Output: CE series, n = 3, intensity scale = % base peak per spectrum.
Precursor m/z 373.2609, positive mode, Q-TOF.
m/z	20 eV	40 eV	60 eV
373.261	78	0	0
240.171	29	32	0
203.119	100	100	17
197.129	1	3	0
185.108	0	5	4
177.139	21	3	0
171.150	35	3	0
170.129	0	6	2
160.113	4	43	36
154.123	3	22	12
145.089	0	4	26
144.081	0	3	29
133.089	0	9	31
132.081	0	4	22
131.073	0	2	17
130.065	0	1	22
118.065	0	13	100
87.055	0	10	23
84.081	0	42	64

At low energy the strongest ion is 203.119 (C12H15N2O+), but at high energy 118.065 (C8H8N+) outgrows it.
ADDUCT: [M+H]+
FRAGMENTS: 240.171 C12H22N3O2+, 203.119 C12H15N2O+, 177.139 C11H17N2+, 171.150 C9H19N2O+, 160.113 C11H14N+, 154.123 C9H16NO+, 145.089 C10H11N+, 144.081 C10H10N+
FORMULA: C21H32N4O2
SMILES: CC(C)C(=O)N1CCC(NC(=O)NCCN2c3ccccc3CC2C)CC1
